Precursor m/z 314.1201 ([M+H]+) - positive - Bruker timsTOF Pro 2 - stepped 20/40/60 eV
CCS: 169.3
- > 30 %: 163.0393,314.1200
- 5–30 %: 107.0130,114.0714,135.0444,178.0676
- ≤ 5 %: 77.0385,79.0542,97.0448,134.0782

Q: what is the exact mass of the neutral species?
313.1126
Which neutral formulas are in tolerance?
C15H17F2NO4 (+0.8 ppm), C12H24ClNO4S (+4.4 ppm), C13H22F3NS2 (-5.6 ppm), C8H20FN7OS2 (-8.5 ppm); 41 CHNOPSFCl formulas within 10 ppm
Suggest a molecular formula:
C15H17F2NO4
What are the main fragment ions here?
163.0393 C9H7O3+, 135.0444 C8H7O2+, 107.0130 C6H3O2+
Class-specific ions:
77.0385 = phenyl
Translate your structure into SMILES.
O=C(c1ccc2c(c1)OCCO2)N1CCC(O)(C(F)F)CC1
